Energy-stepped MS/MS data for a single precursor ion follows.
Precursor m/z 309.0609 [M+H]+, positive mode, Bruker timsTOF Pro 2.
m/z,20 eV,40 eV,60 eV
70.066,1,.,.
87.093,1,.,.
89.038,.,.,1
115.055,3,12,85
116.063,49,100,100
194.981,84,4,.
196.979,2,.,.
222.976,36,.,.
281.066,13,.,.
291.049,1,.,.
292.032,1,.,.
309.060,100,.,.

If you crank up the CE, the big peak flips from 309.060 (C14H18BrN2O+) to 116.063 (C9H8+).
- Label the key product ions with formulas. 281.066 C13H18BrN2+; 222.976 C10H8BrO+; 194.981 C9H8Br+; 116.063 C9H8+; 115.055 C9H7+
- Based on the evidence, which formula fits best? C14H17BrN2O
- Identify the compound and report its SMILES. NC1CCN(C(=O)C2(c3ccc(Br)cc3)CC2)C1
